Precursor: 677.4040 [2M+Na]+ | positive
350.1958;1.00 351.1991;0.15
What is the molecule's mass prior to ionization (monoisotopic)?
327.2059
Best-fit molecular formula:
C18H25N5O
Formula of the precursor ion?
C36H50N10NaO2+
Instrument:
Bruker timsTOF Pro 2
Which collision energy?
40 eV
CCS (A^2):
288.2
